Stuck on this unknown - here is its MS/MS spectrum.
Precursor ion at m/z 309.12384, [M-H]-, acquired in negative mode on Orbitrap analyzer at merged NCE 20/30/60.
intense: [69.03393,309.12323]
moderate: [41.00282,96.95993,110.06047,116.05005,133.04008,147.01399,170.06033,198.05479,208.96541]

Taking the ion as [M-H]-, the neutral mass is 309.12384 + 1.0073 = 310.1311 Da.
5 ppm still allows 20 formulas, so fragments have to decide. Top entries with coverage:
C13H19ClN6O +0.7 ppm, 87%
C12H19N6O2P +1.3 ppm, 87%
C18H18N2O3 -2.0 ppm, 87%
C11H15FN8O2 +3.0 ppm, 87%
Equal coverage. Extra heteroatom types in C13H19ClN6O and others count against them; C18H18N2O3 stands (-2.0 ppm, RDBE 11).
What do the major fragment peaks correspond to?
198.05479 C12H8NO2-, loss of C6H9NO
170.06033 C11H8NO-, loss of C7H9NO2
133.04008 C7H5N2O-, loss of C11H12O2
110.06047 C6H8NO-, loss of C12H9NO2
69.03393 C4H5O-, loss of C14H12N2O2
Cleaved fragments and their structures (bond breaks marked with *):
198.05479 *C(=O)NCc1ccc(-c2ccoc2)cc1
170.06033 *NCc1ccc(-c2ccoc2)cc1
110.06047 *Cc1c(C)noc1C
69.03393 *c1ccoc1
Hence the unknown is Cc1noc(C)c1CC(=O)NCc1ccc(-c2ccoc2)cc1, corresponding to C18H18N2O3.
